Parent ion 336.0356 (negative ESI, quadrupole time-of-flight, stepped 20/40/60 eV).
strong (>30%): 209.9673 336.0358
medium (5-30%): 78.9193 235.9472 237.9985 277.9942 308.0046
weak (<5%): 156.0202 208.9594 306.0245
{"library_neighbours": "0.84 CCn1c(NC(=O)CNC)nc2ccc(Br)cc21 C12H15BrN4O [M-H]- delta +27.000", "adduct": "[M-H]-", "formula": "C14H16BrN3O2", "fragments": "308.0046 C12H11BrN3O2-; 277.9942 C11H9BrN3O-; 235.9472 C8H3BrN3O-; 209.9673 C7H5BrN3-; 78.9193 Br-", "neutral_losses": "C2H4 (ethylene) to 308.0046", "smiles": "CCn1c(NC(=O)C2CCOC2)nc2ccc(Br)cc21"}
